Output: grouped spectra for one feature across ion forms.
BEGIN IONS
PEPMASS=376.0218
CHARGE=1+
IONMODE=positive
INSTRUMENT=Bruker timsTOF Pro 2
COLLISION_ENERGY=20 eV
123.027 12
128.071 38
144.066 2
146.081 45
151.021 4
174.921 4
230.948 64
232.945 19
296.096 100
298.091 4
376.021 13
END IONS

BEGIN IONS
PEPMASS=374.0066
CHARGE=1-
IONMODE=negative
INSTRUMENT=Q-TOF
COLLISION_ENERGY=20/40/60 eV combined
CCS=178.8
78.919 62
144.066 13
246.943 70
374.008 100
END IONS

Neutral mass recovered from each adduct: 375.0145 from 376.0218 as [M+H]+, 375.0139 from 374.0066 as [M-H]-.
formula	C14H18BrNO4S
fragments	from the [M-H]- precursor, 144.066 C6H10NO3-, 78.919 Br-
smiles	O=C(O)CC1CN(C(=O)CCCc2ccc(Br)s2)CCO1
name	2-{4-[4-(5-bromothiophen-2-yl)butanoyl]morpholin-2-yl}acetic acid
